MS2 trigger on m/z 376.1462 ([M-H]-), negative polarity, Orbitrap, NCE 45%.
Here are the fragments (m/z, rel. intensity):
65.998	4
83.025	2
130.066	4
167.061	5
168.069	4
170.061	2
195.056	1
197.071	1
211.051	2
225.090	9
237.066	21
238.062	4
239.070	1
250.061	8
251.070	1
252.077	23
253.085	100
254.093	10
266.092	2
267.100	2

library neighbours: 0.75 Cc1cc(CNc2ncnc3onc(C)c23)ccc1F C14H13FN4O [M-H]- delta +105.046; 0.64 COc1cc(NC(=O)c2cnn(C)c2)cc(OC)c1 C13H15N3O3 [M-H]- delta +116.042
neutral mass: 377.1540
formula: C22H20FN3O2
class: Amino acids, peptides, and analogues
smiles: Cc1[nH]c2ccccc2c1C1=C(NCCc2ccc(F)cc2)C(=O)N(C)C1=O
name: IM-12
